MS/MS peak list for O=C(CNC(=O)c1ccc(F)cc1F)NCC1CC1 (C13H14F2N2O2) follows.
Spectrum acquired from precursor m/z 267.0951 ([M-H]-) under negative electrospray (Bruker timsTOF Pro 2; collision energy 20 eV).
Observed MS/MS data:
93.015:3[C6H2F-] 113.021:17[C6H3F2-] 125.072:11[C6H9N2O-] 150.036:20[C8H5FNO-] 153.067:100[C7H9N2O2-] 192.035:2[C9H5FN2O2-] 247.089:6[C13H12FN2O2-] 267.094:3[C13H13F2N2O2-]
CCS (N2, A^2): 161.2
